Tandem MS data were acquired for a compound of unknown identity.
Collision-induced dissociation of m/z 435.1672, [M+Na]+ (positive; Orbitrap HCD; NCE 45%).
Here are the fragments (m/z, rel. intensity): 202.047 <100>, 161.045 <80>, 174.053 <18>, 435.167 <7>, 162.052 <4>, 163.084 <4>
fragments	202.047 C9H9NNaO3+, 174.053 C8H9NNaO2+, 163.084 C7H12N2NaO+, 162.052 C7H9NNaO2+
formula	C18H28N4O5S
groups	amide, sulfonamide, pyridine, pyrrolidine
smiles	c1c(OCC(=O)N2CCCN(S(=O)(=O)N3CCCC3)CC2)c(=O)cc(C)n1C
